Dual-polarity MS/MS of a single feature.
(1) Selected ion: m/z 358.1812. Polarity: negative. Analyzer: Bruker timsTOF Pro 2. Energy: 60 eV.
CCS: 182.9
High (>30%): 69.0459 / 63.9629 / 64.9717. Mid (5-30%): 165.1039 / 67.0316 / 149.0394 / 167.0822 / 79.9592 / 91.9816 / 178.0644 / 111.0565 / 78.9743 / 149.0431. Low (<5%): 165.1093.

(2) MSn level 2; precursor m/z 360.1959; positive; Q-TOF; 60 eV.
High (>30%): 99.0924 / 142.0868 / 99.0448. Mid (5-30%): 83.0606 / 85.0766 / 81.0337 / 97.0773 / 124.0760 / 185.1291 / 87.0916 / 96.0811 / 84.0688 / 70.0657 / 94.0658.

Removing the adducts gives 359.1885 from 358.1812 as [M-H]-, 359.1886 from 360.1959 as [M+H]+.
Which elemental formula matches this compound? C16H29N3O4S. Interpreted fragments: from the [M-H]- precursor, 167.0822 C8H11N2O2-, 165.1039 C9H13N2O-, 79.9592 O3S-, 64.9717 HO2S-, 63.9629 O2S-. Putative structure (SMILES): CN(C1CCCCC1)S(=O)(=O)N1CCN(CC2(C(=O)O)CC2)CC1.
